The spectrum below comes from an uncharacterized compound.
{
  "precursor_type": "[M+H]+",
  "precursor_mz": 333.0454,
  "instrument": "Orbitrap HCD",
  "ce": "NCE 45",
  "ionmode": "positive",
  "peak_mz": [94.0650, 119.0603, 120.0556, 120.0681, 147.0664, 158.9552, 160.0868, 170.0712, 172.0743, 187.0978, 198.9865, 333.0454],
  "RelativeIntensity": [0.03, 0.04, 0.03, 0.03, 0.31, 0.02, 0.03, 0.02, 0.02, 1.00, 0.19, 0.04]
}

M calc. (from [M+H]+): 333.0454 - 1.0073 = 332.0381 Da
The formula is C13H13BrN6 (-1.2 ppm, RDBE 10).
Product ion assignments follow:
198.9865 C7H8BrN2+, loss of C6H6N4
187.0978 C10H11N4+, loss of C3H3BrN2
147.0664 C7H7N4+, loss of C6H7BrN2
120.0681 C7H8N2+, loss of C6H6BrN4
119.0603 C7H7N2+, loss of C6H7BrN4
The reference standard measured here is 4-bromo-1-[(1-{pyrazolo[1,5-a]pyrazin-4-yl}azetidin-3-yl)methyl]-1H-pyrazole, C13H13BrN6, Brc1cnn(CC2CN(c3nccn4nccc34)C2)c1.
